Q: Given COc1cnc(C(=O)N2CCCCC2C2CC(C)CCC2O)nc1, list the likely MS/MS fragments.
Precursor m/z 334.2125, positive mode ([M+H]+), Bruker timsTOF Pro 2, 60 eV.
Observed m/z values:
77.039 ... 3
79.054 ... 5
81.070 ... 3
82.029 ... 14
91.055 ... 4
93.070 ... 4
95.086 ... 3
109.040 ... 100
127.051 ... 5
136.113 ... 2
137.035 ... 12
